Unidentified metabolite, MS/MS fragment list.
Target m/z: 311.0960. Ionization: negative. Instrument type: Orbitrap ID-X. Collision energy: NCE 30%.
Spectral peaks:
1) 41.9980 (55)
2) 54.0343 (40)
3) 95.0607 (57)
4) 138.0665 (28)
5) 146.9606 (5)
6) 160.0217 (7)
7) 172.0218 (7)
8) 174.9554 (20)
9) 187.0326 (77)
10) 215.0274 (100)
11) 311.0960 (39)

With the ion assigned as [M-H]-, the free molecule has mass 311.0960 + 1.0073 = 312.1033.
formula_candidates=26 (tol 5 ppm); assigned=C16H16N4OS; error=-3.9 ppm; rdbe=11
Fragments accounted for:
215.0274 C11H7N2OS-, loss of C5H8N2
187.0326 C10H7N2S-, loss of C6H8N2O
172.0218 C10H6NS-, loss of C6H9N3O
160.0217 C9H6NS-, loss of C7H9N3O
138.0665 C6H8N3O-, loss of C10H7NS
95.0607 C5H7N2-, loss of C11H8N2OS
41.9980 CNO-, loss of C15H15N3S; cyanate
Correct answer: Cc1cc(C(=O)NCc2cccnc2-c2ccsc2)n(C)n1 with formula C16H16N4OS
